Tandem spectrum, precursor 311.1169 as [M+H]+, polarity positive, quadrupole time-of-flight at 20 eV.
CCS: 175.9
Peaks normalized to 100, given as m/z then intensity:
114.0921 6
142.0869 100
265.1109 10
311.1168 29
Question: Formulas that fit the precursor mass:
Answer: C16H14F4N2 (+1.0 ppm), C8H19ClN8OS (+1.7 ppm), C15H19ClN2O3 (+3.9 ppm), C15H19ClF4 (-4.9 ppm); 47 CHNOPSFCl formulas within 10 ppm
Question: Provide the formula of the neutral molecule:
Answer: C15H19ClN2O3
Question: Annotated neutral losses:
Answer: CH2O2 (formic acid (or H2O + CO)) to 265.1109
Question: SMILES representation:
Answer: CC1(C(=O)O)CCCN1CCC(=O)Nc1ccc(Cl)cc1
